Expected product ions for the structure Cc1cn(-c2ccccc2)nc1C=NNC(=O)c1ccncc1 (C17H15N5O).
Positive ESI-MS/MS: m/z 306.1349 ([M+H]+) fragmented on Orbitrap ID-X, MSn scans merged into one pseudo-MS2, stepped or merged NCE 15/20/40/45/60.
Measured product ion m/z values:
30-100%: 306.135 [C17H16N5O+] | 5-30%: 184.087 [C11H10N3+] 123.055 [C6H7N2O+] 121.039 [C6H5N2O+] 105.044 [C6H5N2+] 104.049 80.049 [C5H6N+] 79.041 [C5H5N+] 78.034 [C5H4N+] | 0-5%: 159.092 [C10H11N2+] 120.055 [C6H6N3+] 106.029 [C6H4NO+] 95.060 [C5H7N2+] 95.049 93.045 [C5H5N2+]
